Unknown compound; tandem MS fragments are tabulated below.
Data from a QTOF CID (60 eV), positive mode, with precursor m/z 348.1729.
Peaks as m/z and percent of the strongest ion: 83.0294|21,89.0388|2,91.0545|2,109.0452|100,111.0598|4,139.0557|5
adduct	[M+H]+
precursor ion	C18H23FN3O3+
formula	C18H22FN3O3
rdbe	9
name	1-(3,5-dimethyl-1,2-oxazole-4-carbonyl)-4-[(5-fluoro-2-methoxyphenyl)methyl]piperazine
smiles	COc1ccc(F)cc1CN1CCN(C(=O)c2c(C)noc2C)CC1
